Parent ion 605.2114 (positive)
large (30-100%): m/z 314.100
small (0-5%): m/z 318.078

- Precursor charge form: [2M+Na]+
- Give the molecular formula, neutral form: C15H17NO5
- What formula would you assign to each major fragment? 314.100 C15H17NNaO5+
- Instrument: Bruker timsTOF Pro 2
- Energy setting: 40 eV
- Collision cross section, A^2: 221.2
